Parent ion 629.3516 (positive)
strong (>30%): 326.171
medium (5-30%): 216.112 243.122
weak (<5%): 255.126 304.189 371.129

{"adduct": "[2M+Na]+", "formula": "C14H21N7O", "smiles": "CC(C)c1cc(C(=O)NC(C)c2nnnn2C2CC2)nn1C", "instrument": "Bruker timsTOF Pro 2", "collision_energy": "40 eV", "ccs": "256.8"}
